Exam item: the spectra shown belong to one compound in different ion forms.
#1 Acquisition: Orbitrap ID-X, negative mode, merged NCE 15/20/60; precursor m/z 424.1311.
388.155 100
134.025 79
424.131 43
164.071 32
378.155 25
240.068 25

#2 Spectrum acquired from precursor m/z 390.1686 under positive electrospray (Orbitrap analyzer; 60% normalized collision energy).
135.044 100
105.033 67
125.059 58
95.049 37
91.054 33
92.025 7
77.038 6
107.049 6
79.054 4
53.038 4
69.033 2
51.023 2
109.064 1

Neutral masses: 389.1617 from 424.1311 as [M+Cl]-, 389.1613 from 390.1686 as [M+H]+.
Predicted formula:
C24H23NO4
What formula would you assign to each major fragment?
from the [M+Cl]- precursor, 388.155 C24H22NO4-, 134.025 C7H4NO2-
What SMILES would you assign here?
CCC(Oc1cccc(NC(=O)c2cccc(OC)c2)c1)C(=O)c1ccccc1
